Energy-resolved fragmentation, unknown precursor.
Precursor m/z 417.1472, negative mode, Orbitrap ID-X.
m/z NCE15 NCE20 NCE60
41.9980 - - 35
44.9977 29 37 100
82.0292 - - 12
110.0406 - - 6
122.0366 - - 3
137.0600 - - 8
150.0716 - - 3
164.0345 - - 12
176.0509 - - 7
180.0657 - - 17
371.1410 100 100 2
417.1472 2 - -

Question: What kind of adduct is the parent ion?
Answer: [M+HCOO]-
Question: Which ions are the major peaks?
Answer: 371.1410 C20H20FN2O4-; 180.0657 C9H10NO3-; 164.0345 C8H6NO3-; 82.0292 C4H4NO-; 41.9980 CNO-
Question: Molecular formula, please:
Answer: C20H21FN2O4
Question: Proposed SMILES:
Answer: COc1cc(OC)cc(C(=O)NCC2CC(=O)N(c3ccc(F)cc3)C2)c1
